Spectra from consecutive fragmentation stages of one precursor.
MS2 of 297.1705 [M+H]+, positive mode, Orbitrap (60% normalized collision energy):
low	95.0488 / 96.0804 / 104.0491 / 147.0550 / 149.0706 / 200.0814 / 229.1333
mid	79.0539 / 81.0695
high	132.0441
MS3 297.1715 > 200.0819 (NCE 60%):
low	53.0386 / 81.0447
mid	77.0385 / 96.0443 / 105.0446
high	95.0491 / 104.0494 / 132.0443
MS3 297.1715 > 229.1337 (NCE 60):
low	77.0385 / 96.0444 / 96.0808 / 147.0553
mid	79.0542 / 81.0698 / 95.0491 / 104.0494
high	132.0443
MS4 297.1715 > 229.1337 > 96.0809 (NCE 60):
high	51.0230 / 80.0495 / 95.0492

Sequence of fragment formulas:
C17H21N4O+ -(C6H11N)-> C11H10N3O+
C17H21N4O+ -(C3H4N2)-> C14H17N2O+ -(C8H7NO)-> C6H10N+
Question: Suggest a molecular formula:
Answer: C17H20N4O
Question: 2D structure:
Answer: n1(Cc2cccc(NC(=O)N3C4CCC3CC4)c2)ccnc1
